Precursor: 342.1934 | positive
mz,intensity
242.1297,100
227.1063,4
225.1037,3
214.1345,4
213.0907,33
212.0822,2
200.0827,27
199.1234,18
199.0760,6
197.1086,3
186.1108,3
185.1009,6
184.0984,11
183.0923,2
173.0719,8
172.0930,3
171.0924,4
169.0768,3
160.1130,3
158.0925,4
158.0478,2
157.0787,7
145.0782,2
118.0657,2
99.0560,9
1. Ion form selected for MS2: [M+H]+
2. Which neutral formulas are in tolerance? C18H23N5O2 (+2.8 ppm), C14H31NO6S (-3.2 ppm), C14H28FNO7 (+3.4 ppm), C15H33ClNO3P (-7.4 ppm), C16H22F3N5 (+9.9 ppm); 32 CHNOPSFCl formulas within 10 ppm
3. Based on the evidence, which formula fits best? C18H23N5O2
4. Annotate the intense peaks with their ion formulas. 242.1297 C14H16N3O+, 200.0827 C11H10N3O+, 199.1234 C13H15N2+, 184.0984 C12H12N2+, 99.0560 C4H7N2O+
5. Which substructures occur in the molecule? lactam; urea; benzene ring; piperazine; pyrazole
6. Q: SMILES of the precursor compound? CCCc1c(NC(=O)N2CCNC(=O)C2)cnn1-c1ccc(C)cc1
7. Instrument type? Bruker timsTOF Pro 2
8. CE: 40 eV
9. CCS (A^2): 188.5
